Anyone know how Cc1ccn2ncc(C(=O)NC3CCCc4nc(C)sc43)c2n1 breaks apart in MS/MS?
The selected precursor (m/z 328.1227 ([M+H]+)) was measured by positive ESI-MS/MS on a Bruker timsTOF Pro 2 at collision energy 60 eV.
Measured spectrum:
160.051 : 100 (C8H6N3O+)
111.027 : 26 (C6H7S+)
132.056 : 25 (C7H6N3+)
105.046 : 22
152.054 : 20 (C8H10NS+)
77.040 : 10
78.038 : 8
94.066 : 4
CCS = 178.2
